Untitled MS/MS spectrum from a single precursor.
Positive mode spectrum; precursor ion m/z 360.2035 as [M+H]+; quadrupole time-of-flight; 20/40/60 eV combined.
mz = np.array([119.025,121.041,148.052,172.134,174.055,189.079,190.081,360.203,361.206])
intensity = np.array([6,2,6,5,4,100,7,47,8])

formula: C18H25N5O3
smiles: Cc1nn(C)c2ncc(NC(=O)N3CC(C)OC4(CCOCC4)C3)cc12
name: N-{1,3-dimethyl-1H-pyrazolo[3,4-b]pyridin-5-yl}-2-methyl-1,9-dioxa-4-azaspiro[5.5]undecane-4-carboxamide
